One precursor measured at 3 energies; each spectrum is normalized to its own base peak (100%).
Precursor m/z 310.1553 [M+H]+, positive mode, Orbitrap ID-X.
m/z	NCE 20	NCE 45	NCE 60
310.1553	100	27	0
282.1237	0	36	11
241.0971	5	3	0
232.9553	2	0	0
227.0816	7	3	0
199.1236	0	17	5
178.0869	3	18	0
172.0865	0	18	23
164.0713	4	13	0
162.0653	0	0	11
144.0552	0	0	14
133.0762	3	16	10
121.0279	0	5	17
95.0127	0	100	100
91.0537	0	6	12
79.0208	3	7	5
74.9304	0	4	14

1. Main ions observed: 282.1237 C16H16N3O2+, 172.0865 C10H10N3+, 164.0713 C9H10NO2+, 144.0552 C8H6N3+, 133.0762 C8H9N2+, 121.0279 C7H5O2+, 91.0537 C7H7+
2. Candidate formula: C18H19N3O2
3. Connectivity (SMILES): CCOc1ccc(C=Nc2nc3ccccc3n2CC)c(O)c1
